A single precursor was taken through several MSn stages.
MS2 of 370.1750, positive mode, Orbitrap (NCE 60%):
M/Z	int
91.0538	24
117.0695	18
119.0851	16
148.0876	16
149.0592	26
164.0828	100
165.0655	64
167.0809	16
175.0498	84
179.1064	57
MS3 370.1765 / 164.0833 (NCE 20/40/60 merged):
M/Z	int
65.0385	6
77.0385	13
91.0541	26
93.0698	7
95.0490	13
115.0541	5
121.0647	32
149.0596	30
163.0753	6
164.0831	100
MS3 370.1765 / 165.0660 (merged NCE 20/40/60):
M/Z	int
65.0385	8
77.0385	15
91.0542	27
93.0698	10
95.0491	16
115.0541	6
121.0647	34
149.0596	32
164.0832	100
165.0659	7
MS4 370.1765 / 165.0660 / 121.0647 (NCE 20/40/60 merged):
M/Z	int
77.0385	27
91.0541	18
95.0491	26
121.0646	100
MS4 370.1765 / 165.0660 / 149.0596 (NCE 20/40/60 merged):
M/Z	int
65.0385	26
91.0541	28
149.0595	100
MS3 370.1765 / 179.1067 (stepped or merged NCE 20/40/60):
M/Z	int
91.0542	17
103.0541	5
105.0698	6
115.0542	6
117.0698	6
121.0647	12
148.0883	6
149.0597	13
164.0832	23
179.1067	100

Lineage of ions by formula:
C20H24N3O4+, minus C10H12N3O2 gives C10H12O2+
C20H24N3O4+, minus C9H9N3O2 gives C11H15O2+
Which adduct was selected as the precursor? [M+H]+
MolecularFormula: C20H23N3O4
SMILES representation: COc1cc(C)c(C(C)NC(=O)c2ccc3[nH]c(=O)n(C)c3c2)cc1OC
